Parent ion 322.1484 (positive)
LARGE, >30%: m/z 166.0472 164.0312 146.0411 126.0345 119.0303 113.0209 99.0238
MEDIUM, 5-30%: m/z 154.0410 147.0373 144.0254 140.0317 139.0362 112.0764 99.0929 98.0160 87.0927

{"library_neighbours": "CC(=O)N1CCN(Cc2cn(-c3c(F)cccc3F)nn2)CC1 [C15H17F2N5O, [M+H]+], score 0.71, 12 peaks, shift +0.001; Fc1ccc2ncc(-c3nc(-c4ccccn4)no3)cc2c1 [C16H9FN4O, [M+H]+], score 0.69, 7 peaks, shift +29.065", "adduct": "[M+H]+", "formula": "C15H17F2N5O", "fragments": "113.0209 C6H3F2+; 99.0929 C5H11N2+; 87.0927 C4H11N2+", "smiles": "CC(=O)N1CCN(Cc2cn(-c3ccc(F)c(F)c3)nn2)CC1", "instrument": "Bruker timsTOF Pro 2", "collision_energy": "60 eV", "ccs": "179.6"}
